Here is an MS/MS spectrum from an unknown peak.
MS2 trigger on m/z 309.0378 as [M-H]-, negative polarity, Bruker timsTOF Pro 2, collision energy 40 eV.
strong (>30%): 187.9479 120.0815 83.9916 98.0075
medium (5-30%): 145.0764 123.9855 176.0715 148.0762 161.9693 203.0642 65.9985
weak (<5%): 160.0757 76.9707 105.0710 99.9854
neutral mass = 310.0446
precursor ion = C13H13N2O3S2-
formula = C13H14N2O3S2
rdbe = 8
groups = amide, sulfone, benzene ring, thiazole
smiles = Cc1cc(C)cc(NC(=O)CS(=O)(=O)c2nccs2)c1
